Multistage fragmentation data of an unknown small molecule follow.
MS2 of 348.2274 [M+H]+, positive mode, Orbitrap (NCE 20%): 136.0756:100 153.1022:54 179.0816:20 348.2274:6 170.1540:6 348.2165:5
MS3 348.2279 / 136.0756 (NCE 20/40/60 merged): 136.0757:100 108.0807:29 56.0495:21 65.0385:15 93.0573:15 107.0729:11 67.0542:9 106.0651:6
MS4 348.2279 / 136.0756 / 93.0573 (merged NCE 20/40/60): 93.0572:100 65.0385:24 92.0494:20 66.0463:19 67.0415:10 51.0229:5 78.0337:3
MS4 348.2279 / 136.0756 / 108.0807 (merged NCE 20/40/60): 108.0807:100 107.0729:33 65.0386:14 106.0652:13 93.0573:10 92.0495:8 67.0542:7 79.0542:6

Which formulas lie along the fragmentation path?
C19H30N3O3+, minus C11H20N2O2 gives C8H10NO+, minus C2H3O gives C6H7N+
C19H30N3O3+, minus C11H20N2O2 gives C8H10NO+, minus CO gives C7H10N+
Question: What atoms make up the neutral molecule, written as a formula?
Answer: C19H29N3O3
Question: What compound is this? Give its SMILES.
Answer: C1(NC(=O)NCc2ccc(C)n(C)c2=O)CCC2(CCOCC2)CC1
